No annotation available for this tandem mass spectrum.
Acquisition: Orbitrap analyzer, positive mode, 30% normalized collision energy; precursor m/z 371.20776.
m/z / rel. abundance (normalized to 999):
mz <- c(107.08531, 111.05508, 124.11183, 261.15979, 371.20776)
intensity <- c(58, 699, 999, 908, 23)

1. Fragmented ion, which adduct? [M+H]+
2. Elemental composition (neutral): C20H26N4O3
3. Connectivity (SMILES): Cc1cnc(OCC23CCCC2CN(C(=O)Cc2c(C)noc2C)C3)nc1
